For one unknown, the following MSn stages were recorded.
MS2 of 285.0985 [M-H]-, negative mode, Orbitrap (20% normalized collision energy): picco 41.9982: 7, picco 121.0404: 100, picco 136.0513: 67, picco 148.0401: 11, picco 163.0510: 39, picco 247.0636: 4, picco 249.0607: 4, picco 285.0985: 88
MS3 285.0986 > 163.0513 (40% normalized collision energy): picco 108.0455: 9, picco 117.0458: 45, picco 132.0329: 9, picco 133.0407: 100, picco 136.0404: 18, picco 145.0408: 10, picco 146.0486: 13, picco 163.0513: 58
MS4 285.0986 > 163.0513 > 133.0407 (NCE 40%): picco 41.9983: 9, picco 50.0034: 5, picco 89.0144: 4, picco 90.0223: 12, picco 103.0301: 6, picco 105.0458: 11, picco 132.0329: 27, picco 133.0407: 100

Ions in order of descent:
C14H13N4O3- -(C6H6N2O)-> C8H7N2O2- -(CH2O)-> C7H5N2O-
{"formula": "C14H14N4O3", "smiles": "Cc1ncc(CO)c(C=NNC(=O)c2ccncc2)c1O", "name": "Pyridoxal isonicotinoyl hydrazone"}
